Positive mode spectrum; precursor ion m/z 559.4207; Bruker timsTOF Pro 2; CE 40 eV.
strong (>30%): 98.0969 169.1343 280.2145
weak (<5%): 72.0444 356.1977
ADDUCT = [2M+H]+
NEUTRAL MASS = 279.2059
FORMULA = C14H25N5O
PRECURSOR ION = C28H51N10O2+
GROUPS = amide; secondary amine; pyrrolidine
SMILES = O=C(NCCn1cnnc1C(C)C)C1NCCC1(C)C
